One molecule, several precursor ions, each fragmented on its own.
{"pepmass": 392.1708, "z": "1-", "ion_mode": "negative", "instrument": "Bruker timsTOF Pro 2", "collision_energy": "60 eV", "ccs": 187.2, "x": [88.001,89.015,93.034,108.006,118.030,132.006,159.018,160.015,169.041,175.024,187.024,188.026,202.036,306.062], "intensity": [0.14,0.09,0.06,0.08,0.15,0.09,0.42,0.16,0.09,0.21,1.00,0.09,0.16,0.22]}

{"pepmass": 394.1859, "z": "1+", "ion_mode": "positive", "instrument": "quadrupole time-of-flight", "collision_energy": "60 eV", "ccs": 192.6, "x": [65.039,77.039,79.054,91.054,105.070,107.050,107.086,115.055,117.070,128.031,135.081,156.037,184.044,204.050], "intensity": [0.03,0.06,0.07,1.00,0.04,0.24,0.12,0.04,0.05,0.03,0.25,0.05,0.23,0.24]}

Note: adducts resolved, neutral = 393.1781 from 392.1708 as [M-H]-; 393.1786 from 394.1859 as [M+H]+.
1. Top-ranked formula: C19H22F3N5O
2. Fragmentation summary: from the [M+H]+ precursor, 204.050 C6H5F3N5+; 135.081 C9H11O+; 107.086 C8H11+; 107.050 C7H7O+; 91.054 C7H7+
3. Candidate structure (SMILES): CCOc1ccccc1C(CC(C)C)Nc1ccc2nnc(C(F)(F)F)n2n1
